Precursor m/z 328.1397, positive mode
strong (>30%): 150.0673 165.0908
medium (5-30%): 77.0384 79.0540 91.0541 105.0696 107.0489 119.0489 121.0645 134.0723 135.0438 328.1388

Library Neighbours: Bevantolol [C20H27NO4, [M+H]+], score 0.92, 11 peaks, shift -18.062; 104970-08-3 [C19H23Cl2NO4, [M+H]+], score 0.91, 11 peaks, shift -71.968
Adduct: [M+H]+
Candidate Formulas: C12H21F3N3O2P (+0.2 ppm), C16H17N5O3 (-2.2 ppm), C13H23F2NO4S (+2.6 ppm), C16H20ClF2N3 (+3.2 ppm); 20 CHNOPSFCl formulas within 5 ppm
Formula: C16H17N5O3
Diagnostic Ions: 121.0645 = methoxybenzyl, 107.0489 = hydroxybenzyl, 91.0541 = benzyl/tropylium, 77.0384 = phenyl
Smiles: COc1ccc(CCNC(=O)c2nc3ncccn3n2)cc1OC
Name: N-[2-(3,4-dimethoxyphenyl)ethyl][1,2,4]triazolo[1,5-a]pyrimidine-2-carboxamide
Instrument: Orbitrap ID-X, MSn scans merged into one pseudo-MS2
Collision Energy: stepped or merged NCE 20/30/40/60
